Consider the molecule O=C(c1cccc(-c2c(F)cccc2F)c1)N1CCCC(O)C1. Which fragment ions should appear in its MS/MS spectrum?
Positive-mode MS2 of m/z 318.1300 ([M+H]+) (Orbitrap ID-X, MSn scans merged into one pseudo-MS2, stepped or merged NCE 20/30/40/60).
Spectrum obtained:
84.0805: 0.068 (C5H10N+); 98.0150: 0.021; 149.0386: 0.041 (C12H5+);
162.0276: 0.022; 168.0370: 0.168 (C12H5F+); 169.0449: 0.030 (C12H6F+);
170.0527: 0.026 (C12H7F+); 185.0654: 0.021; 186.0276: 0.032;
187.0555: 0.203; 188.0432: 0.837 (C12H6F2+); 189.0510: 0.690 (C12H7F2+);
207.0617: 0.077; 217.0462: 1.000 (C13H7F2O+); 300.1197: 0.030 (C18H16F2NO+);
318.1301: 0.121 (C18H18F2NO2+)
